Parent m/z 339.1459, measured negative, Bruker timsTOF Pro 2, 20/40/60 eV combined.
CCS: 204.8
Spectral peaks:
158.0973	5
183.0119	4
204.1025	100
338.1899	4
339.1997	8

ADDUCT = [M-H]-
NEUTRAL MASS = 340.1535
PRECURSOR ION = C18H19N4O3-
FORMULA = C18H20N4O3
RDBE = 11
NAME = 2-{1-[(3-methylpyridazin-4-yl)carbamoyl]piperidin-4-yl}benzoic acid
SMILES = Cc1nnccc1NC(=O)N1CCC(c2ccccc2C(=O)O)CC1
